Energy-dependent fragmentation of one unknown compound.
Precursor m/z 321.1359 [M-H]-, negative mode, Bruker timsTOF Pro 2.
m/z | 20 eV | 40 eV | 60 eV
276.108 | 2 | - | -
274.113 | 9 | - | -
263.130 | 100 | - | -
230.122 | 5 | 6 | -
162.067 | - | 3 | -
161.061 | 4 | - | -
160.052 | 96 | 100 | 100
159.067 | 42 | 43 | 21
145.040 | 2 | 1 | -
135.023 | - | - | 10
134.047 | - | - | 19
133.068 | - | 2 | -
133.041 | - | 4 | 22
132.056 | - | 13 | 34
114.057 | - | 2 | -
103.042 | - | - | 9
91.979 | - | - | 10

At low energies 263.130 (C16H15N4-) dominates the spectrum; 160.052 (C8H6N3O-) does so at high energies.
{"formula": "C18H18N4O2", "smiles": "Cc1ccccc1CNC(=O)COc1cccc(-n2cncn2)c1"}
